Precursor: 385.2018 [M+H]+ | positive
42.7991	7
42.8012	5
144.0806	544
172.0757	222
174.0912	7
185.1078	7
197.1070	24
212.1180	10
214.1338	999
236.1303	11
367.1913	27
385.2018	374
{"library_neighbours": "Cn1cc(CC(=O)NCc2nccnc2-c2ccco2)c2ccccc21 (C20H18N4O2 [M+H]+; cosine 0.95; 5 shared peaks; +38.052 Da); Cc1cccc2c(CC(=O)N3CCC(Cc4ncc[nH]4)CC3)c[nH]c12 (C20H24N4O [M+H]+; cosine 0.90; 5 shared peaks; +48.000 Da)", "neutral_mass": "384.1950", "formula": "C24H24N4O", "precursor_ion": "C24H25N4O+", "name": "2-(1-methyl-1H-indol-3-yl)-1-[4-(1,8-naphthyridin-2-yl)piperidin-1-yl]ethan-1-one", "smiles": "Cn1cc(CC(=O)N2CCC(c3ccc4cccnc4n3)CC2)c2ccccc21", "instrument": "Orbitrap ID-X", "collision_energy": "NCE 30"}
